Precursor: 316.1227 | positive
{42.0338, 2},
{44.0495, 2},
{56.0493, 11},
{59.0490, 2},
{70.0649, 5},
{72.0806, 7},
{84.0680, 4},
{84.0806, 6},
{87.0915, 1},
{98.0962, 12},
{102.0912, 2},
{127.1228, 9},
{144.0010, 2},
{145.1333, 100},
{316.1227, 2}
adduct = [M+H]+
candidate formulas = C14H19ClFN3O2 (+1.4 ppm), C13H19FN3O3P (+2.0 ppm), C12H18FN5O2S (-3.5 ppm), C9H20Cl2FN7 (+4.1 ppm), C10H17F4N5S (+4.3 ppm); 19 CHNOPSFCl formulas within 5 ppm
formula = C14H19ClFN3O2
smiles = CC(O)CN1CCN(C(=O)Nc2cc(F)cc(Cl)c2)CC1
instrument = Orbitrap ID-X
collision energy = NCE 15/20/60 merged
